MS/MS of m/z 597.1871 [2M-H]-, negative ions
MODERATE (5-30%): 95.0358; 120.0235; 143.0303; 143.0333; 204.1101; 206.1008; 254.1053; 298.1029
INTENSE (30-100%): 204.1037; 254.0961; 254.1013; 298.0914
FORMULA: C14H15F2NO4
PRECURSOR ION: C28H29F4N2O8-
SMILES: C1CC(C(=O)O)CCN1C(=O)c1cccc(OC(F)F)c1
NAME: 1-[3-(difluoromethoxy)benzoyl]piperidine-4-carboxylic acid
INSTRUMENT: Bruker timsTOF Pro 2
COLLISION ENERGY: 60 eV
CCS: 227.9
